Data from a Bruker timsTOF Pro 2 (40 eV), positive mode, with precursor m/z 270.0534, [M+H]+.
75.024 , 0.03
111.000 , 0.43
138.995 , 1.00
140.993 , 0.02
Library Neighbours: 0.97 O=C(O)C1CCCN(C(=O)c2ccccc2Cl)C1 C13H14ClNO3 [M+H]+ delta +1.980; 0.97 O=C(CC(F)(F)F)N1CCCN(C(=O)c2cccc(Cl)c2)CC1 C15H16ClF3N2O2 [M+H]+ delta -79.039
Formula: C12H12ClNO4
Smiles: O=C(NC1CCOC1C(=O)O)c1ccccc1Cl
